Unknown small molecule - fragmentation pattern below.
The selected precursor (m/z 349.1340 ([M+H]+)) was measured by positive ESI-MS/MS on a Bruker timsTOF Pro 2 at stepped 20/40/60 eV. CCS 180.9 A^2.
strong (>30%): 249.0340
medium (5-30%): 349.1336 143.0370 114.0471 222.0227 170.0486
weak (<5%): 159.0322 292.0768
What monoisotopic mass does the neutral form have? 348.1256
Annotated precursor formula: C16H21N4O3S+
Which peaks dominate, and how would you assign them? 249.0340 C11H9N2O3S+, 170.0486 C10H6N2O+
Give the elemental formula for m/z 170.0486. C10H6N2O+
Fragment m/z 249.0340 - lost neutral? C5H12N2
Best-fit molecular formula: C16H20N4O3S
Sum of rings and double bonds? 9
Predicted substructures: amide, secondary amine, benzene ring, piperazine, pyrazole
Annotated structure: N1CCN(C(=O)c2cnn(-c3ccccc3S(C)(=O)=O)c2)CC1C
